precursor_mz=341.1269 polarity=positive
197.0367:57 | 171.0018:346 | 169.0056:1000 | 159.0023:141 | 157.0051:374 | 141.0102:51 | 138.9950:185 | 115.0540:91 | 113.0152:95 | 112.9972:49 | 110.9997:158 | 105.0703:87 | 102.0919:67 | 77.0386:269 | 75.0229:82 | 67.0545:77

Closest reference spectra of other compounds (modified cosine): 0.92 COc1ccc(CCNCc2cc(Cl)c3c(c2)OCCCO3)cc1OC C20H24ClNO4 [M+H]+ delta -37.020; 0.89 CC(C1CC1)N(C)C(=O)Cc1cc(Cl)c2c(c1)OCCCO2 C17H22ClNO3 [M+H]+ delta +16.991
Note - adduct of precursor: [M+H]+
Suggest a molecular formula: C16H21ClN2O4
Fragmentation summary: 169.0056 C8H6ClO2+; 157.0051 C7H6ClO2+; 138.9950 C7H4ClO+; 110.9997 C6H4Cl+; 77.0386 C6H5+
Canonical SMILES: O=C(NCc1cc(Cl)c2c(c1)OCCCO2)NCC1CCOC1
Instrument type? Bruker timsTOF Pro 2
Collision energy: 60 eV
Collision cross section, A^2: 178.7
